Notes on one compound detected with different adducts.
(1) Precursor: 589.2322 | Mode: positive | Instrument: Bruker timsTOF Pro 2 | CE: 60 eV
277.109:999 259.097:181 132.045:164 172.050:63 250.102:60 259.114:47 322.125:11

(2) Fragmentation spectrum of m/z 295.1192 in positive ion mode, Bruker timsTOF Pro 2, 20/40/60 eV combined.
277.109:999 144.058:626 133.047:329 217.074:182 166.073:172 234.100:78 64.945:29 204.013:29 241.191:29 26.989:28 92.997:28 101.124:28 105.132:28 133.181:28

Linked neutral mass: 294.1125 from 589.2322 as [2M+H]+, 294.1119 from 295.1192 as [M+H]+
What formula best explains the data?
C16H14N4O2
Peak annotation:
from the [2M+H]+ precursor, 277.109 C16H13N4O+; 172.050 C9H6N3O+; 132.045 C8H6NO+
Propose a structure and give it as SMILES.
c1(CO)cccc(NC(=O)c2cccc(-c3ncn[nH]3)c2)c1
